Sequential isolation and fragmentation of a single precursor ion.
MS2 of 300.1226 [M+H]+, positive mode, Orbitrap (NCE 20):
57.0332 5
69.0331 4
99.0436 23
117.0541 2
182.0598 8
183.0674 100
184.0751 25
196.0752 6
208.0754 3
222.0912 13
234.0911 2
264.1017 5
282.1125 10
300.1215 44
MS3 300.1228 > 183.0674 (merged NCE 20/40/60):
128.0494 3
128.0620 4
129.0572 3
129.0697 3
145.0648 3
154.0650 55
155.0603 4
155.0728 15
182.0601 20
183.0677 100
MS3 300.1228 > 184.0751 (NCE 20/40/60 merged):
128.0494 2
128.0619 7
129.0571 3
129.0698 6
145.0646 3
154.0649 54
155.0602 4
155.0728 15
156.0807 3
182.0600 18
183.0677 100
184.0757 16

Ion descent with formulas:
C17H18NO4+ -(C5H9O3)-> C12H9NO+
C17H18NO4+ -(C5H8O3)-> C12H10NO+
1. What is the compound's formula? C17H17NO4
2. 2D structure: OC1COCC(N2c3ccccc3Oc3ccccc32)C1O
